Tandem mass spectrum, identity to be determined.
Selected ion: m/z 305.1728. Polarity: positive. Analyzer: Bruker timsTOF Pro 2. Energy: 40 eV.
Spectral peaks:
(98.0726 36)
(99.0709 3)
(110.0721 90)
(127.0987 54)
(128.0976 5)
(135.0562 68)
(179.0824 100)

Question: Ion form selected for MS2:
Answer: [M+H]+
Question: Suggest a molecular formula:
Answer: C14H20N6O2
Question: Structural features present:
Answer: amide; pyrazole
Question: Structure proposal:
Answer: Cc1nnc(CNC(=O)c2n[nH]c3c2CC(C)OC3C)n1C
